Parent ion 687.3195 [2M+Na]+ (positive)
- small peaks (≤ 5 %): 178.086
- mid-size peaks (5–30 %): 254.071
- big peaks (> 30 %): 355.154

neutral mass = 332.1649
formula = C17H21FN4O2
fragments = 355.154 C17H21FN4NaO2+
smiles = CC(C)(C)C(=O)NCCC(=O)Nc1cc(F)ccc1-n1cccn1
instrument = Bruker timsTOF Pro 2
collision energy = 60 eV
ccs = 252.9
